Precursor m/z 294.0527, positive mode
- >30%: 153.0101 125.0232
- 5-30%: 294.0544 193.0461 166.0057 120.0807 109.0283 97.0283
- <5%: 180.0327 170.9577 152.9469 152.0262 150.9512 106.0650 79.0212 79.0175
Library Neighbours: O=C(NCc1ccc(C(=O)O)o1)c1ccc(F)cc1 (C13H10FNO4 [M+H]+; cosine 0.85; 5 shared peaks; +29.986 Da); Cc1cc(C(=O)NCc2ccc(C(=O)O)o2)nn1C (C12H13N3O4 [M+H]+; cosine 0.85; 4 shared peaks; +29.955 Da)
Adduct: [M+H]+
Formula: C14H12ClNO4
Smiles: Cc1cc(Cl)ccc1C(=O)NCc1ccc(C(=O)O)o1
Instrument: Orbitrap ID-X
Collision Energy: NCE 30%
